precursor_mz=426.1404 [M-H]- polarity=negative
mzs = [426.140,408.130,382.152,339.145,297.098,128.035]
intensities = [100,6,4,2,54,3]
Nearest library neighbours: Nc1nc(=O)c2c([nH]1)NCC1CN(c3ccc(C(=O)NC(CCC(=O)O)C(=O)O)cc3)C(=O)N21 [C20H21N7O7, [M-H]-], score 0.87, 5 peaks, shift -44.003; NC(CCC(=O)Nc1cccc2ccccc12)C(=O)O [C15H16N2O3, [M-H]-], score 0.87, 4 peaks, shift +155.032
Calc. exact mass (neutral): 427.1492
Deduce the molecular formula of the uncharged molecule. C20H21N5O6
Which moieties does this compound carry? carboxylic acid, amide, guanidine, benzene ring
Putative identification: Pemetrexed (disodium hemipenta
Putative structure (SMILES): NC1=NC(=O)C2C(CCc3ccc(C(=O)NC(CCC(=O)O)C(=O)O)cc3)=CN=C2N1
Instrument: Orbitrap ID-X
Energy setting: NCE 20
